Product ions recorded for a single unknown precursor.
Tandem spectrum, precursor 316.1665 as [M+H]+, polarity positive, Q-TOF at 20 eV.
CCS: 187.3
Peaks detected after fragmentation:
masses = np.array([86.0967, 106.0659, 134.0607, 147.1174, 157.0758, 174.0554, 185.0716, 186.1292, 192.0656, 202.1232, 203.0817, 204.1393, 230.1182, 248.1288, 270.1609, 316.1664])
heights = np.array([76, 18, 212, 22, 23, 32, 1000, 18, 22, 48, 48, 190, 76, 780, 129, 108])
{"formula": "C17H21N3O3", "smiles": "CCC(C)C(NC(=O)c1ccc(Cn2cccn2)cc1)C(=O)O"}
